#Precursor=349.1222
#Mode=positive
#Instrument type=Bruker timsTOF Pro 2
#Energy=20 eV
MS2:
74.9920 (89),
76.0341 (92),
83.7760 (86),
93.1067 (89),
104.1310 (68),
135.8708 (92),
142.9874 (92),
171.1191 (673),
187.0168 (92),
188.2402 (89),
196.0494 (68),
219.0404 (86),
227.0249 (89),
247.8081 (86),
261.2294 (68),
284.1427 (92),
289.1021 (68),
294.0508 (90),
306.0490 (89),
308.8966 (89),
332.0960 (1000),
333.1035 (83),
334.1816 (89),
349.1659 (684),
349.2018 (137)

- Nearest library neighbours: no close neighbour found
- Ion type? [M+H]+
- Monoisotopic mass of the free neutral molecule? 348.1144
- Elemental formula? C17H20N2O4S
- What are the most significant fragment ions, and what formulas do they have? 333.1035 C17H19NO4S+; 332.0960 C17H18NO4S+; 289.1021 C15H17N2O2S+
- What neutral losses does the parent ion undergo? H3N (ammonia) to 332.0960
- IHD? 9
- Functional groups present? amide; methoxy; aniline nitrogen; sulfonamide; benzene ring
- Compound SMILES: COc1ccc(C(C)C)cc1S(=O)(=O)Nc1ccccc1C(N)=O
